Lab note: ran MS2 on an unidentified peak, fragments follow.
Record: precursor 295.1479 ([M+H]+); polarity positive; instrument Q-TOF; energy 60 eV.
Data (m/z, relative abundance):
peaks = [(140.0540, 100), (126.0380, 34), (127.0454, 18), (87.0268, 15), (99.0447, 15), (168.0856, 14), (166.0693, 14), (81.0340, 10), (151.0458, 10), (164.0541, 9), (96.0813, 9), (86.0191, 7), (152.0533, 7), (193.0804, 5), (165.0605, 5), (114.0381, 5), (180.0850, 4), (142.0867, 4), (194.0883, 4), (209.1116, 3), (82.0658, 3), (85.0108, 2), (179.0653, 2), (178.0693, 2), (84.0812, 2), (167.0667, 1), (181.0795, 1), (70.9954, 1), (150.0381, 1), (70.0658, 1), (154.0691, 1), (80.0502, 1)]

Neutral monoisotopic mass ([M+H]+): 295.1479 - 1.0073 = 294.1406 Da
Filtering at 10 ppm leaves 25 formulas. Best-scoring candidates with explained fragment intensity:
C15H22N2O2S +1.4 ppm, 100%
C8H19FN8OS +6.7 ppm, 95%
C13H21F3N2S +9.8 ppm, 84%
With C15H22N2O2S, the peak at m/z 99.0447 becomes C5H7O2+; with C8H19FN8OS it stays unassigned.
Best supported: C15H22N2O2S, mass error +1.4 ppm, RDBE 6.
Product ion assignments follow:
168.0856 C9H14NS+, loss of C6H9NO2
140.0540 C7H10NS+, loss of C8H13NO2
127.0454 C6H9NS+, loss of C9H14NO2
126.0380 C6H8NS+, loss of C9H15NO2
99.0447 C5H7O2+, loss of C10H16N2S
Top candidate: 1-{[3-(4,5-dimethyl-1,3-thiazol-2-yl)piperidin-1-yl]methyl}cyclopropane-1-carboxylic acid, C15H22N2O2S, SMILES Cc1nc(C2CCCN(CC3(C(=O)O)CC3)C2)sc1C
